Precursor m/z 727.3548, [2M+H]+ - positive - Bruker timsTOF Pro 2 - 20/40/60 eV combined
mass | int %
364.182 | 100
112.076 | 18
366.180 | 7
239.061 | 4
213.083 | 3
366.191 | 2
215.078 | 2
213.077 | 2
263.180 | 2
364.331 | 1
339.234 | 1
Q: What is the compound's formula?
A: C17H25N5O2S
Q: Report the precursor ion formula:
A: C34H51N10O4S2+
Q: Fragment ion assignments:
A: 112.076 C6H10NO+
Q: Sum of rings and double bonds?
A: 8
Q: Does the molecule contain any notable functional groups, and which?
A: amide; urea; piperidine
Q: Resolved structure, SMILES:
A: O=C(Nc1nncs1)C1CCN(C(=O)NCC2CC3CCC2C3)CC1
